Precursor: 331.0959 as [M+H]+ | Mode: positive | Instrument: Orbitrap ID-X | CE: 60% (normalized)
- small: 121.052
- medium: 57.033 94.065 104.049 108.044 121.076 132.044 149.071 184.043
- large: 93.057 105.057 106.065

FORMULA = C13H18N2O6S
FRAGMENTS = 121.076 C7H9N2+, 106.065 C7H8N+, 105.057 C7H7N+, 104.049 C7H6N+, 93.057 C6H7N+
RDBE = 6
SMILES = COC(C)(C(=O)O)C(=O)NCc1ccccc1NS(C)(=O)=O
